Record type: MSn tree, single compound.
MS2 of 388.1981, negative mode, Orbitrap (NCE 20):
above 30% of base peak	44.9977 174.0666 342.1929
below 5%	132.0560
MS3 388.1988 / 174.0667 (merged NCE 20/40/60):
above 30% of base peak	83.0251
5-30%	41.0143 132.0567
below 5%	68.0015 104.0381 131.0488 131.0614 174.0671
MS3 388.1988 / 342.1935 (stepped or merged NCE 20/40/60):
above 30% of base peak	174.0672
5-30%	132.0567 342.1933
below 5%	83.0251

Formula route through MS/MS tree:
C19H26N5O4-, minus C10H18N2O3 gives C9H8N3O-
C19H26N5O4-, minus CH2O2 gives C18H24N5O2-
Adduct: [M+HCOO]-
Formula: C18H25N5O2
Smiles: Cc1nc(-c2cccc(NC(=O)NCCC3CCN(C)CC3)c2)no1
